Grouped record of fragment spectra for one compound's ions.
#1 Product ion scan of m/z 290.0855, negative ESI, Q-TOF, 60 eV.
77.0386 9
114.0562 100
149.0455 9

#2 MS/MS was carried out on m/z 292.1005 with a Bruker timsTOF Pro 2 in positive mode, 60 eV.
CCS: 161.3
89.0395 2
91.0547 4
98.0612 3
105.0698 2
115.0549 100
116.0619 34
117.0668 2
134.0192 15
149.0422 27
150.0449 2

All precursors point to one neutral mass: 291.0928 from 290.0855 as [M-H]-, 291.0932 from 292.1005 as [M+H]+.
{"formula": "C15H17NO3S", "fragments": "from the [M+H]+ precursor, 149.0422 C9H9S+; 134.0192 C8H6S+; 115.0549 C9H7+; 98.0612 C5H8NO+; 91.0547 C7H7+", "name": "1-(3,4-dihydro-1H-2-benzothiopyran-1-carbonyl)pyrrolidine-3-carboxylic acid", "smiles": "O=C(O)C1CCN(C(=O)C2SCCc3ccccc32)C1"}
